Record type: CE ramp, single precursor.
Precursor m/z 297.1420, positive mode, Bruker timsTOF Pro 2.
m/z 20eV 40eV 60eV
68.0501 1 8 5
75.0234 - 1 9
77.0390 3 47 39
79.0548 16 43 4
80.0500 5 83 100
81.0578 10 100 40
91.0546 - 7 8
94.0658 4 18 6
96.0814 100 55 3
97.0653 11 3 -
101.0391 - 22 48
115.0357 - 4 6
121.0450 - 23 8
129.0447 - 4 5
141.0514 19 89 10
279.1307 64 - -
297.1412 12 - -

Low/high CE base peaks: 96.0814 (C6H10N+) / 80.0500 (C5H6N+).
Adduct	[M+H]+
Formula	C15H18F2N2O2
Smiles	O=C(NCCc1cccc(F)c1F)N1CC(O)(C2CC2)C1
